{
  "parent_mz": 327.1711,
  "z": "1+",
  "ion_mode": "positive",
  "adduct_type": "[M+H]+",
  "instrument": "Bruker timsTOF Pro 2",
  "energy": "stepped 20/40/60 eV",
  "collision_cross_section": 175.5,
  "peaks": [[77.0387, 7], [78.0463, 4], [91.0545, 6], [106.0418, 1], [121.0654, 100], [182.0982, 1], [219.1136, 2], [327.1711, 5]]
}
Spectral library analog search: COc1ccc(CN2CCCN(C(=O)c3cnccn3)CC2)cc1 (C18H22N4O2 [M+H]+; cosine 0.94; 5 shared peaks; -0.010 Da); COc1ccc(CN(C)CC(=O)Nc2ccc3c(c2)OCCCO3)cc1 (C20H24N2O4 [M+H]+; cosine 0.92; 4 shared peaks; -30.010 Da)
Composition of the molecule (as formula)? C19H22N2O3
Any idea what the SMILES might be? COc1ccc(CN(C)C(=O)NCC2Cc3ccccc3O2)cc1
